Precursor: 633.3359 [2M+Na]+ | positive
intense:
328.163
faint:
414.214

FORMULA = C16H23N3O3
PRECURSOR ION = C32H46N6NaO6+
FRAGMENTS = 328.163 C16H23N3NaO3+
RDBE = 7
INSTRUMENT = Bruker timsTOF Pro 2
COLLISION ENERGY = 40 eV
CCS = 234.2
